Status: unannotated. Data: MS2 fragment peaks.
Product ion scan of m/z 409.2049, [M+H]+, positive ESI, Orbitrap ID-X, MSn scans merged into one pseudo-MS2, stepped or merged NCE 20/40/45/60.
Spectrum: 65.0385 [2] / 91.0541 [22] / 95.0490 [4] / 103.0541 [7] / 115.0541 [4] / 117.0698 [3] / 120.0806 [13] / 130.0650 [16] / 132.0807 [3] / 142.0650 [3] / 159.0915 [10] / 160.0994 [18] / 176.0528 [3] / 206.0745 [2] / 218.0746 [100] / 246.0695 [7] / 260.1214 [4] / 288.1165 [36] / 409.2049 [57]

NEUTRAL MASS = 408.1984
FRAGMENTS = 288.1165 C15H18N3OS+, 260.1214 C14H18N3S+, 246.0695 C12H12N3OS+, 218.0746 C11H12N3S+, 130.0650 C9H8N+, 120.0806 C8H10N+, 103.0541 C8H7+, 91.0541 C7H7+
DIAGNOSTIC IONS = 91.0541 = benzyl/tropylium
FORMULA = C23H28N4OS
RDBE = 12
GROUPS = amide; thioether; benzene ring
NAME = N-(2,6-dimethylphenyl)-2-{[5-(2-phenylethyl)-4-propyl-4H-1,2,4-triazol-3-yl]sulfanyl}acetamide
SMILES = CCCn1c(CCc2ccccc2)nnc1SCC(=O)Nc1c(C)cccc1C
